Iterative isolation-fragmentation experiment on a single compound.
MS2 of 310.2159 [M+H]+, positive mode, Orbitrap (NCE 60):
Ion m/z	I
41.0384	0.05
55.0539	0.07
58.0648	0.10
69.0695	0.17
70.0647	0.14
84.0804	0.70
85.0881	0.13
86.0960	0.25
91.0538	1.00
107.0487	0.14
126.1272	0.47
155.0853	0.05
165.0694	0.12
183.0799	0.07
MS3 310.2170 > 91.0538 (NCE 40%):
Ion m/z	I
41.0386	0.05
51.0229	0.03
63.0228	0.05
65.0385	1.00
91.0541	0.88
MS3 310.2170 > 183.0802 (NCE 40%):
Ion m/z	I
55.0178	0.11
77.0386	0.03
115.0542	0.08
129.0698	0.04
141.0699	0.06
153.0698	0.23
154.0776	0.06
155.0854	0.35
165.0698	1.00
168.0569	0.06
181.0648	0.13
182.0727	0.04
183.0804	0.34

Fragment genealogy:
C21H28NO+ -(C14H21NO)-> C7H7+
C21H28NO+ -(C8H17N)-> C13H11O+
What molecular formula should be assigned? C21H27NO
Enter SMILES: CC(COc1ccccc1Cc1ccccc1)N1CCCCC1
Common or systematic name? Benproperine
